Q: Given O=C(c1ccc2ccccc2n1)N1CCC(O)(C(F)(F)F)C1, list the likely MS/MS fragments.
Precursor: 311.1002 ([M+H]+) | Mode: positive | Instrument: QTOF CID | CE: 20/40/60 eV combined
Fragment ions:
(128.0500 100%)
(311.1013 72%)
(156.0447 8%)
(101.0391 7%)
(146.0606 2%)
(77.0392 2%)
CCS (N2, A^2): 164.5
